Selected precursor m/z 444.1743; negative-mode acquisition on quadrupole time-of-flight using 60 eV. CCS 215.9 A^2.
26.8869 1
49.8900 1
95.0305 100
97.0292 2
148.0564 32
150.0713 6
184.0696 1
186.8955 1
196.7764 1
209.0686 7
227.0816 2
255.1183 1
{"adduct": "[M+HCOO]-", "neutral_mass": "399.1758", "formula": "C22H23F2N3O2", "rdbe": "12", "groups": "amide, urea, benzene ring, piperidine, aryl fluoride", "smiles": "O=C(NC1CCN(C(=O)c2ccccc2F)CC1)NC1CC1c1cccc(F)c1"}
